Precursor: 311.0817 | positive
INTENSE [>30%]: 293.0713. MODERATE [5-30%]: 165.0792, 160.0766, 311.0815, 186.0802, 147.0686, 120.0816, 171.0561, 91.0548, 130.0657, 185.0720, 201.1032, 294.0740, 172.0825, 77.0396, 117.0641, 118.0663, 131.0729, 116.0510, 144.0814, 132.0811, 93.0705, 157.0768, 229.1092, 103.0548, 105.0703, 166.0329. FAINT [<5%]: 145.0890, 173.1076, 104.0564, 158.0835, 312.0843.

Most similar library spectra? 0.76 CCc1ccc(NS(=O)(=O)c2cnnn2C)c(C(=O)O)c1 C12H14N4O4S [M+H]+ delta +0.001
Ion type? [M+H]+
What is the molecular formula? C12H14N4O4S
Name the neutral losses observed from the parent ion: H2O (water) to 293.0713
Is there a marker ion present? 77.0396 = phenyl
Q: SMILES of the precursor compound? n1cc(S(=O)(=O)Nc2cc(C)c(C)cc2C(=O)O)n(C)n1
Instrument: Bruker timsTOF Pro 2
CE: 20/40/60 eV combined
Collision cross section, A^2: 165.8
